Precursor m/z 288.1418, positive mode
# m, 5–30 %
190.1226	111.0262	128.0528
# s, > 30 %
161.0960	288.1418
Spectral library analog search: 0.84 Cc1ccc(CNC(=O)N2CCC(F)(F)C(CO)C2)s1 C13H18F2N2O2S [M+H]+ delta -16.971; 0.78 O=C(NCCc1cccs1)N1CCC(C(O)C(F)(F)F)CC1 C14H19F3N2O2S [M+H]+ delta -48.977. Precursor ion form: [M+H]+. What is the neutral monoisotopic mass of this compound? 287.1344. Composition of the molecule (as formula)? C17H21NOS. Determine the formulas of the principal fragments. 190.1226 C12H16NO+, 161.0960 C11H13O+, 111.0262 C6H7S+. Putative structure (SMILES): COc1cccc2c1CCC(NCCc1cccs1)C2. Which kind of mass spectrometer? Orbitrap ID-X. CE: NCE 20.
